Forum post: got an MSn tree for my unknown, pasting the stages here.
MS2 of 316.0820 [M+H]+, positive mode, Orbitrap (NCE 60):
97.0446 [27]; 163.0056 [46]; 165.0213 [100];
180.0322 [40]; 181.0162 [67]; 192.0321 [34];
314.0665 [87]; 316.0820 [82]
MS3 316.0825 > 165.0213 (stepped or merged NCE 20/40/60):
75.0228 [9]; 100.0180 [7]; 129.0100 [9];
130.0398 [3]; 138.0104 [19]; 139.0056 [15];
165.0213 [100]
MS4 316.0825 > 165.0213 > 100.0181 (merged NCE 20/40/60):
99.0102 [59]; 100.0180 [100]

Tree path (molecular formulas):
C14H14ClF3N3+ -(C6H8F3N)-> C8H6ClN2+
Q: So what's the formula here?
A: C14H13ClF3N3
Q: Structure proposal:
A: FC(F)(F)C1CCN(c2cnc3cc(Cl)ccc3n2)CC1
Q: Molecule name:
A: 6-chloro-2-[4-(trifluoromethyl)piperidin-1-yl]quinoxaline
